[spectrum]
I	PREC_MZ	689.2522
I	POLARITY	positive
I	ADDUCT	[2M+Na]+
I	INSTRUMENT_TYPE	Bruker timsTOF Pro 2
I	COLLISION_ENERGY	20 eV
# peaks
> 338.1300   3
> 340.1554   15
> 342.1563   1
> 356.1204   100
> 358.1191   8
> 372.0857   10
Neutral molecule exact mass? 333.1311
Which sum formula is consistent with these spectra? C17H20FN3OS
MS2 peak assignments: 356.1204 C17H20FN3NaOS+
